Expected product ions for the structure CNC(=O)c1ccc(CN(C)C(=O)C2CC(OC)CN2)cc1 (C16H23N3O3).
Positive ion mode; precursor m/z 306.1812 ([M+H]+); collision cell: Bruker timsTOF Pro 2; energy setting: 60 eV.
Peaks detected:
68.0497/100; 91.0539/8; 100.0758/14; 115.0545/44; 116.0518/21; 120.0810/81; 128.0498/11; 130.0655/8; 140.0499/19; 142.0658/69; 169.0762/7; 181.0772/17
